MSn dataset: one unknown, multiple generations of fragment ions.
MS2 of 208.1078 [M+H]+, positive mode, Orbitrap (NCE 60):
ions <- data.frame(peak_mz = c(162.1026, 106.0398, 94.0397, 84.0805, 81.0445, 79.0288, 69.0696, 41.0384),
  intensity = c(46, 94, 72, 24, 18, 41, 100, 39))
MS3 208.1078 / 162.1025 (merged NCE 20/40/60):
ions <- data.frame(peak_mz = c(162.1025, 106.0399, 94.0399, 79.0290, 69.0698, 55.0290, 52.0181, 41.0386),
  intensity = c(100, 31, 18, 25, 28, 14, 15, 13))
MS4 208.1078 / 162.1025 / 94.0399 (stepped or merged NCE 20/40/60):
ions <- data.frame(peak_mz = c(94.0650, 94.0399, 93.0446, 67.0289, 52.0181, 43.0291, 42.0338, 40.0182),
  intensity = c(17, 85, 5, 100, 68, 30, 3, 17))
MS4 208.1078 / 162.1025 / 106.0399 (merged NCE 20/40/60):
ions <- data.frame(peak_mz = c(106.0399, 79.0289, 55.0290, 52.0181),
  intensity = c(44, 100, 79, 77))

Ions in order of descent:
C10H14N3O2+, minus CH2O2 gives C9H12N3+, minus C5H8 gives C4H4N3+
C10H14N3O2+, minus CH2O2 gives C9H12N3+, minus C4H8 gives C5H4N3+
Formula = C10H13N3O2
Name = 2-(piperidin-1-yl)pyrimidine-4-carboxylic acid
Smiles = c1cnc(N2CCCCC2)nc1C(=O)O
